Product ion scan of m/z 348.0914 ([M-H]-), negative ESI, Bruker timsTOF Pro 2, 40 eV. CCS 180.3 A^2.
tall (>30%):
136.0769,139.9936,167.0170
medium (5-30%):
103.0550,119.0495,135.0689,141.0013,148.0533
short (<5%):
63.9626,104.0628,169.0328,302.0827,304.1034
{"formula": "C17H19NO5S", "smiles": "c1cc(COC)cc(NS(=O)(=O)c2ccc(CCC(=O)O)cc2)c1", "name": "3-(4-{[3-(methoxymethyl)phenyl]sulfamoyl}phenyl)propanoic acid"}
